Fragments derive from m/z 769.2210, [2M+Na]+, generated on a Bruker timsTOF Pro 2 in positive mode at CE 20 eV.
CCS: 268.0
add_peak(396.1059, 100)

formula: C19H19NO7
fragments: 396.1059 C19H19NNaO7+
